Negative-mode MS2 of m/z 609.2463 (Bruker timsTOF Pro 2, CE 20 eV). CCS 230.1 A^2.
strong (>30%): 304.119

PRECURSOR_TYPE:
[2M-H]-
Give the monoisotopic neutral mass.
305.1263
Empirical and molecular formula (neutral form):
C16H19NO5
Precursor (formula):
C32H37N2O10-
